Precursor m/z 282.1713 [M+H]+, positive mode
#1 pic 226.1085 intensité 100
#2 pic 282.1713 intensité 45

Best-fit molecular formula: C16H19N5. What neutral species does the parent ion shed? C4H8 (butene) to 226.1085. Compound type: Azoles / Pyrazoles. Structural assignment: Cc1ccc(-c2nn(C(C)(C)C)c3ncnc(N)c23)cc1. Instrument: Orbitrap ID-X. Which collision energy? NCE 20%.
